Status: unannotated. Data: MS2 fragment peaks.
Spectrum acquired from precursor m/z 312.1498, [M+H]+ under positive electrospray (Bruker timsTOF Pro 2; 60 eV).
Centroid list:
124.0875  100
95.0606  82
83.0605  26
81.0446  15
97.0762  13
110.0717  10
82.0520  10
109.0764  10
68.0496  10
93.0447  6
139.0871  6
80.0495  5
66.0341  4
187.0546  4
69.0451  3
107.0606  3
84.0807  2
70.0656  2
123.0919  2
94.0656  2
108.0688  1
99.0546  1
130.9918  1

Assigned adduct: [M+H]+. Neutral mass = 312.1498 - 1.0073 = 311.1425 Da.
The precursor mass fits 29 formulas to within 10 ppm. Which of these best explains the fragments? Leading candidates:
C11H15F2N9 +2.2 ppm, 100%
C13H21N5O2S +3.0 ppm, 100%
C10H17N9O3 -9.4 ppm, 100%
Fragment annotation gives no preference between C13H21N5O2S and C11H15F2N9; C13H21N5O2S is the formula (+3.0 ppm, RDBE 6).
Peak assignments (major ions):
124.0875 C6H10N3+, loss of C7H12N2O2S
97.0762 C5H9N2+, loss of C8H13N3O2S
95.0606 C5H7N2+, loss of C8H15N3O2S
83.0605 C4H7N2+, loss of C9H15N3O2S
81.0446 C4H5N2+, loss of C9H17N3O2S
Solution: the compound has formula C13H21N5O2S and SMILES CN(Cc1cnn(C)c1)S(=O)(=O)c1cn[nH]c1C(C)(C)C.
